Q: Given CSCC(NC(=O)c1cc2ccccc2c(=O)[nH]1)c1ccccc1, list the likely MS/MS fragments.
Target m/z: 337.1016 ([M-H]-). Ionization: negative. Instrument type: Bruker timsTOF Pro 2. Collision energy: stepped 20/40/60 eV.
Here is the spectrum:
116.0505=4  144.0457=97  186.0559=10  289.0987=100
